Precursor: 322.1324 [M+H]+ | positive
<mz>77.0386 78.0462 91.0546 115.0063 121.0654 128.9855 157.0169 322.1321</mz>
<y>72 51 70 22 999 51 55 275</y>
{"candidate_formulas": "C16H20ClN3O2 (+2.2 ppm), C11H20FN5O3S (-6.1 ppm), C11H22F3NO4S (+9.2 ppm), C8H21F2N5O4S (-9.7 ppm); 46 CHNOPSFCl formulas within 10 ppm", "formula": "C16H20ClN3O2", "fragments": "121.0654 C8H9O+; 91.0546 C7H7+; 77.0386 C6H5+", "groups": "amide; methoxy; benzene ring; pyrazole; aryl chloride", "smiles": "CCn1ncc(Cl)c1C(=O)N(CC)Cc1ccc(OC)cc1", "instrument": "Bruker timsTOF Pro 2", "collision_energy": "stepped 20/40/60 eV", "ccs": "169.3"}
